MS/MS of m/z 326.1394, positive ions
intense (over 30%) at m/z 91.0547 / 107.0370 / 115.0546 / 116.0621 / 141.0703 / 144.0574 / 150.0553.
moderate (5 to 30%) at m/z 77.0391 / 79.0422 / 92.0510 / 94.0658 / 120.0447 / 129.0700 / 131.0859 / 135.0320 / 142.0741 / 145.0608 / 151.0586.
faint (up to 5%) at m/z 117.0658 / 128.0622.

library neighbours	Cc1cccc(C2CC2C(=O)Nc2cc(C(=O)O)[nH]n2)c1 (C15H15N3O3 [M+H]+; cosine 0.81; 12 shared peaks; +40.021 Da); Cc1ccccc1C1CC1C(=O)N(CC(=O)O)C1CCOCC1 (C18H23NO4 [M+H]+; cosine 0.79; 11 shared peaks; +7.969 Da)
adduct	[M+H]+
formula	C19H19NO4
precursor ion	C19H20NO4+
fragments	150.0553 C8H8NO2+, 144.0574 C10H8O+, 115.0546 C9H7+
smiles	c1cc(C)cc(C2CC2C(=O)Nc2ccc(C(=O)O)c(OC)c2)c1
instrument	Bruker timsTOF Pro 2
collision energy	60 eV
ccs	190.3
